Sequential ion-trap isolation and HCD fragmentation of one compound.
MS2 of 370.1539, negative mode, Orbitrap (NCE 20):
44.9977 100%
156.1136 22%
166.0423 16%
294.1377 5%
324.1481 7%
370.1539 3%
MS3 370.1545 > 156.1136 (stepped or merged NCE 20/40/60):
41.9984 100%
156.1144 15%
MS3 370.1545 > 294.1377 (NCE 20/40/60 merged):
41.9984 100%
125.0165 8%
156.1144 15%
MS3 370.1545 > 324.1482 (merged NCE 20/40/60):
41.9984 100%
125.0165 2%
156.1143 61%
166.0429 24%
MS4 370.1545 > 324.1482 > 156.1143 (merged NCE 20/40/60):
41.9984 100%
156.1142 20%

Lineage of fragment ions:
C17H25ClN3O4- -(C10H11ClO3)-> C7H14N3O-
C17H25ClN3O4- -(C2H4O3)-> C15H21ClN3O-
C17H25ClN3O4- -(CH2O2)-> C16H23ClN3O2- -(C9H9ClO)-> C7H14N3O-
adduct: [M+HCOO]-
formula: C16H24ClN3O2
smiles: NC1CCCC1CNC(=O)NCC(CO)c1ccc(Cl)cc1
